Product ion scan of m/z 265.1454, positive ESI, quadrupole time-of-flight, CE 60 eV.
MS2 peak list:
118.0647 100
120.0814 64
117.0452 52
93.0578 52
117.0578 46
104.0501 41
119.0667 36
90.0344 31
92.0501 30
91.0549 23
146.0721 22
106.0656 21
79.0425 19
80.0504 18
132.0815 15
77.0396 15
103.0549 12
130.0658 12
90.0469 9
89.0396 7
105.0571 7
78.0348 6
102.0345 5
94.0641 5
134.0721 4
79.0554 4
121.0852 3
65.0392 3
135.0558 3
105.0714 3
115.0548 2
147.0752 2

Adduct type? [M+H]+. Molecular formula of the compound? C16H16N4. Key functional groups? aniline nitrogen, nitrile, pyridine, pyrrolidine. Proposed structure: Cc1ccnc(N2CCC(c3ccncc3)C2)c1C#N.
